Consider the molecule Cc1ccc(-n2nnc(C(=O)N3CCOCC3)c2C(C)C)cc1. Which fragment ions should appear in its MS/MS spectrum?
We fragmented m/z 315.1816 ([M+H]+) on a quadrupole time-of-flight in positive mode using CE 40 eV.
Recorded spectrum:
strong (>30%): 118.065 157.089 160.113
medium (5-30%): 70.029 [C3H4NO+] 88.076 [C4H10NO+] 91.054 [C7H7+] 131.073 132.081 144.081 156.081 158.060 172.113 185.084 [C10H9N4+] 200.107 202.122
weak (<5%): 83.049 [C5H7O+] 130.065 184.076 186.090 216.126
Ion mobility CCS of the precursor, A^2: 176.7
